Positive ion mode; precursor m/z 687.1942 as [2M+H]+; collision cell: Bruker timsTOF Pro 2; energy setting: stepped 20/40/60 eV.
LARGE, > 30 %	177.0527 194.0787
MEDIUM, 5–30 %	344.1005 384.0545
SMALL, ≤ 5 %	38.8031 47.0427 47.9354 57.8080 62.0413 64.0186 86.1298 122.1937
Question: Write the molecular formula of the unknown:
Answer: C15H14ClN7O
Question: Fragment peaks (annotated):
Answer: 194.0787 C6H8N7O+; 177.0527 C6H5N6O+; 64.0186 C4H2N+
Question: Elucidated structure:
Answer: Cc1nc(C(=O)NC2CCc3c(Cl)cccc32)nn1-c1nnc[nH]1
